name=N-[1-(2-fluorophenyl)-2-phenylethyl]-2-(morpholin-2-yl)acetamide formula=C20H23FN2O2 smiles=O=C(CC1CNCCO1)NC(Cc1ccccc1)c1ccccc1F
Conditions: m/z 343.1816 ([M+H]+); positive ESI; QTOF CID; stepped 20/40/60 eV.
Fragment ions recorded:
84.045 403 C4H6NO+
103.055 228 C8H7+
121.045 303 C8H6F+
178.078 269 C14H10+
179.086 415 C14H11+
183.061 150
184.068 231
199.092 999 C14H12F+
282.129 461 C18H17FNO+
343.182 490 C20H24FN2O2+
CCS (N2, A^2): 181.9
